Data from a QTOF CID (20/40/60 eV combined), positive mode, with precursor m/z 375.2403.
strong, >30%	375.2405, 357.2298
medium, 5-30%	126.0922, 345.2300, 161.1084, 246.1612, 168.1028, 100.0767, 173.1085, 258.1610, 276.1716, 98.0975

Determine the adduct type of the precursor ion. [M+H]+. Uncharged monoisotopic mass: 374.2318. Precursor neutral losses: H2O (water) to 357.2298; CH2O (formaldehyde) to 345.2300. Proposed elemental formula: C20H30N4O3. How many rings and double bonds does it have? 8. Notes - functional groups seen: amide, lactam, imidazole. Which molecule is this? 1-(4-{1-methyl-1,5,6,7-tetrahydrospiro[imidazo[4,5-c]pyridine-4,4'-oxan]-5-yl}-4-oxobutan-2-yl)piperidin-2-one. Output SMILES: CC(CC(=O)N1CCc2c(ncn2C)C12CCOCC2)N1CCCCC1=O.
